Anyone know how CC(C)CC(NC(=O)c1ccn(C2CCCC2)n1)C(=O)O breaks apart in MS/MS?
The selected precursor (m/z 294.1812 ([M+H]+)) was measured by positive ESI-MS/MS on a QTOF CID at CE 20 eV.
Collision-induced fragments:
[86.0969, 6] [95.0249, 6] [163.0876, 100] [180.1143, 3] [181.0981, 3] [248.1765, 77] [276.1707, 3] [294.1819, 12]
